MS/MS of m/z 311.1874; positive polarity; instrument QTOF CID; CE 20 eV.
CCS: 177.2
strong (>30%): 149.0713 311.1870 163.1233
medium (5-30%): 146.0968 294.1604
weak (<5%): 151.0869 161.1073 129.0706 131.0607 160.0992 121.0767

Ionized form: [M+H]+. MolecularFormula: C18H22N4O. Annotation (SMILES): CC(C)c1ncncc1C(=O)N1CC(N)C(c2ccccc2)C1.
